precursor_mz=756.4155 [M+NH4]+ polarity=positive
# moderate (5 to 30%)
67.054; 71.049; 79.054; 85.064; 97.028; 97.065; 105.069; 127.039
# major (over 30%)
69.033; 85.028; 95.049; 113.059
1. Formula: C38H58O14
2. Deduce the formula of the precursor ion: C38H62NO14+
3. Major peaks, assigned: 95.049 C6H7O+, 85.028 C4H5O2+, 69.033 C4H5O+
4. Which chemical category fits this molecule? Lipids and lipid-like molecules > Steroids and steroid derivatives > Steroid lactones
5. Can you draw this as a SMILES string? COC1CC(OC2CCC3(C)C(CCC4C3CCC3(C)C(C5=CC(=O)OC5)C(OC(C)=O)CC43O)C2)OC(C)C1OC1OC(CO)C(O)C(O)C1O
6. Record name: Urechitoxin
7. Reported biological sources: Pentalinon luteum, Nerium oleander
8. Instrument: Orbitrap ID-X
9. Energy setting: 60% (normalized)
